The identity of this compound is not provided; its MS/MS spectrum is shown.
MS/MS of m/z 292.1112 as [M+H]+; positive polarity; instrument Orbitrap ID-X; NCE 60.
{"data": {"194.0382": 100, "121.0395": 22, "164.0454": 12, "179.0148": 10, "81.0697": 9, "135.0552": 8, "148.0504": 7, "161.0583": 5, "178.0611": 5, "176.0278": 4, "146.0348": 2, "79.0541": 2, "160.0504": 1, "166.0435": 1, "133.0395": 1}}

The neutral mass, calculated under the [M+H]+ assumption, is 292.1112 - 1.0073 = 291.1039 Da.
19 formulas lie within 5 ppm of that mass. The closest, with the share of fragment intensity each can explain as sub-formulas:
C14H17N3O2S -0.8 ppm, 100%
C9H18ClN7S +2.2 ppm, 64%
C11H15F2N3O4 +3.0 ppm, 82%
Fragment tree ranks C14H17N3O2S first (-0.8 ppm, RDBE 8).
Annotated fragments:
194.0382 C8H8N3OS+, loss of C6H10O
179.0148 C7H5N3OS+, loss of C7H13O
161.0583 C8H7N3O+, loss of C6H11OS
148.0504 C7H6N3O+, loss of C7H12OS
81.0697 C6H9+, loss of C8H9N3O2S
Substructure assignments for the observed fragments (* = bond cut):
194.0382 *n1c(=O)ccc2cnc(SC)nc21
179.0148 *Sc1ncc2ccc(=O)n(*)c2n1
148.0504 *c1ncc2ccc(=O)n(*)c2n1
81.0697 *C1CCCC1(*)C
Conclusion: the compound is CSc1ncc2ccc(=O)n(C3CCCC3(C)O)c2n1, formula C14H17N3O2S.
